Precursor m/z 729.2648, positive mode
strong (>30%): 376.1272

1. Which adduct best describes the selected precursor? [2M+Na]+
2. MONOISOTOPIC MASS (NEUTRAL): 353.1376
3. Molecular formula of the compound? C19H19N3O4
4. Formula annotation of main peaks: 376.1272 C19H19N3NaO4+
5. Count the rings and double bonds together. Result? 12
6. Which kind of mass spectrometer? Bruker timsTOF Pro 2
7. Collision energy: 20 eV
8. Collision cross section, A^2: 286.1
